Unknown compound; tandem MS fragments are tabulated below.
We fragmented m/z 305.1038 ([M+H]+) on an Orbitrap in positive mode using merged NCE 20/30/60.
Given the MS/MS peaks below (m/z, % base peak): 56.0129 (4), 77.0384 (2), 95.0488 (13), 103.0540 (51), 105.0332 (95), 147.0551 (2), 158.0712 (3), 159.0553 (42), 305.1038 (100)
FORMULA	C17H12N4O2
SMILES	O=c1c2ccccc2ncn1Cc1nnc(-c2ccccc2)o1
